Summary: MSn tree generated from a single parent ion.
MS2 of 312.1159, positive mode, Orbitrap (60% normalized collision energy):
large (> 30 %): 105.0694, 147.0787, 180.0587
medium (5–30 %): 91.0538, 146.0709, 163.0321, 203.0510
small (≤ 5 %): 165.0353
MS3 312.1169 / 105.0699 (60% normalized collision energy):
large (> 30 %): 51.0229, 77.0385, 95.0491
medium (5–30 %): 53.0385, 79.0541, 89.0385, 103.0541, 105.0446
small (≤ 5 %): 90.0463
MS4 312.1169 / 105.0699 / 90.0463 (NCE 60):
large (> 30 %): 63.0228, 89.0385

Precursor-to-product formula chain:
C17H18N3OS+, minus C9H9N3OS gives C8H9+, minus CH3 gives C7H6+
1. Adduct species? [M+H]+
2. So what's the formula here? C17H17N3OS
3. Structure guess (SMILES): c1(NC(=O)CCc2ccccc2)cc(-c2ccn[nH]2)sc1C
4. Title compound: N-[2-METHYL-5-(1H-PYRAZOL-5-YL)THIOPHEN-3-YL]-3-PHENYLPROPANAMIDE
